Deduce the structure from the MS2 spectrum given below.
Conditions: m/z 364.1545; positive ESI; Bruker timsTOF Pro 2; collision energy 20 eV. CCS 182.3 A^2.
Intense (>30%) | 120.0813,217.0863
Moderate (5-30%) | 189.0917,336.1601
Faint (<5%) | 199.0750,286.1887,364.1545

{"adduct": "[M+H-NH3]+", "neutral_losses": "CO (carbon monoxide) to 336.1601", "formula": "C22H24N2O4", "smiles": "C(N)(=O)C(C)(NC(=O)C1CC12CCOc1ccc(OC)cc12)c1ccccc1"}
